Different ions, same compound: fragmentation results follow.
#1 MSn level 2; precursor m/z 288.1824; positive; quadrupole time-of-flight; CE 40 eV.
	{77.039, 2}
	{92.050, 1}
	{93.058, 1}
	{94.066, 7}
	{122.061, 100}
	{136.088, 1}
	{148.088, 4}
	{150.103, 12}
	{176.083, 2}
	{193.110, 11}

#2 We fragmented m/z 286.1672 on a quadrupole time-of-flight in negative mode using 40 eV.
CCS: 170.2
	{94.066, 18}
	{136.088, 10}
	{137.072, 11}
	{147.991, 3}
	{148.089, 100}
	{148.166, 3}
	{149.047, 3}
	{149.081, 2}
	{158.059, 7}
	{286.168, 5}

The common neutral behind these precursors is 287.1751 from 288.1824 as [M+H]+; 287.1745 from 286.1672 as [M-H]-.
Q: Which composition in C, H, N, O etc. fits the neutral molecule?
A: C15H21N5O
Q: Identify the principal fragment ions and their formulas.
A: from the [M+H]+ precursor, 193.110 C9H13N4O+; 150.103 C8H12N3+; 148.088 C8H10N3+; 122.061 C7H8NO+; 94.066 C6H8N+
Q: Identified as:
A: 1-(1,3-dimethyl-1H-pyrrole-2-carbonyl)-2-(5-methyl-1H-1,2,4-triazol-3-yl)piperidine
Q: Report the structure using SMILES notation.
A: c1(C2CCCCN2C(=O)c2c(C)ccn2C)n[nH]c(C)n1
